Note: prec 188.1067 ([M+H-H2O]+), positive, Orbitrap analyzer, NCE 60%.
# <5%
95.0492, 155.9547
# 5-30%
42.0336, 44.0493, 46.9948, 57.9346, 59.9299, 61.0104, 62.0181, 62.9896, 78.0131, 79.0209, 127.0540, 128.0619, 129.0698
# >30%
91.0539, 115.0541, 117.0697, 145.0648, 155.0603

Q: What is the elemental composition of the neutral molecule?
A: C12H15NO2
Q: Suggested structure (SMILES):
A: CN1CC(C(=O)O)C(c2ccccc2)C1
